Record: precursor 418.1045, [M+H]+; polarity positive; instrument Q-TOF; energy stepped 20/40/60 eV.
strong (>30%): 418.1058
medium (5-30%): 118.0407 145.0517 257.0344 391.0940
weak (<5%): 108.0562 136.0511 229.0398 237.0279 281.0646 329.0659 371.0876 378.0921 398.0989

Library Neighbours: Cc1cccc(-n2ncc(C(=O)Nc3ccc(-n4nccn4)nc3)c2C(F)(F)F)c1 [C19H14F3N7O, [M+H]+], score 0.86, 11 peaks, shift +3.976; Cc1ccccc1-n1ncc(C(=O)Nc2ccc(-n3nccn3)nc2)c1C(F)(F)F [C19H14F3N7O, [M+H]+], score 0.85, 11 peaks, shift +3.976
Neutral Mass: 417.0961
Formula: C18H11F4N7O
Fragments: 398.0989 C18H11F3N7O+; 378.0921 C18H10F2N7O+; 257.0344 C11H5F4N2O+
Neutral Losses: FH (hydrogen fluoride) to 398.0989
Smiles: O=C(Nc1ccc(-n2nccn2)nc1)c1cnn(-c2ccccc2F)c1C(F)(F)F
